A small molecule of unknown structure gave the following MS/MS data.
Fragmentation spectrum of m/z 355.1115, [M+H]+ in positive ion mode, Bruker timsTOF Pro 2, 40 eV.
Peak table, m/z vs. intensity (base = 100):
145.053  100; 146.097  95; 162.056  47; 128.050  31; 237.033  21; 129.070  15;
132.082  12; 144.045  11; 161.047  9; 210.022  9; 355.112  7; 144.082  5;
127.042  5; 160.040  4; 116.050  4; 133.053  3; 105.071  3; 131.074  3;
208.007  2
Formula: C19H18N2O3S
Smiles: CC1c2ccccc2CCN1S(=O)(=O)c1ccc2[nH]c(=O)ccc2c1
